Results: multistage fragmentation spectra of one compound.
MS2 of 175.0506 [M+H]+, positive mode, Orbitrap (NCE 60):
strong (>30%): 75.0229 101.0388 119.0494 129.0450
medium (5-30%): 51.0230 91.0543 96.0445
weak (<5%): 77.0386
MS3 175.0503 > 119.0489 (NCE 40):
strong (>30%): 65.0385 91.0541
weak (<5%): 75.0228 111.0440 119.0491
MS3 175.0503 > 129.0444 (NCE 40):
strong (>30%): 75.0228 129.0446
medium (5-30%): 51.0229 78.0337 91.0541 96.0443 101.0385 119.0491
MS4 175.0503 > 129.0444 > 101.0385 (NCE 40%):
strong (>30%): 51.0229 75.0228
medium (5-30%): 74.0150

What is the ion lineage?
C9H7N2O2+ -(CN2O)-> C8H7O+
C9H7N2O2+ -(CH2O2)-> C8H5N2+ -(N2)-> C8H5+
Formula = C9H6N2O2
Name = cinnoline-3-carboxylic acid
Smiles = O=C(O)c1cc2ccccc2nn1
